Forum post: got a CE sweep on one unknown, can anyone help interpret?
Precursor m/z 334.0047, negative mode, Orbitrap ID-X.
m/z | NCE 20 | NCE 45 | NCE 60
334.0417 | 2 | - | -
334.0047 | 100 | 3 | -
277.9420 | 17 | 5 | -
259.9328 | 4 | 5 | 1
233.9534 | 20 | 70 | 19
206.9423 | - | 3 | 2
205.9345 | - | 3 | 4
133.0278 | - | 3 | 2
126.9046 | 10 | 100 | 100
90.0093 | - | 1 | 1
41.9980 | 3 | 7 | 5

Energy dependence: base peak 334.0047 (C10H13IN3O2-) at low CE -> 126.9046 (I-) at high CE.
Adduct	[M-H]-
Fragments	277.9420 C6H5IN3O2-, 233.9534 C5H5IN3-, 126.9046 I-
Formula	C10H14IN3O2
Smiles	CC(C)(C)OC(=O)N1Cc2[nH]nc(I)c2C1
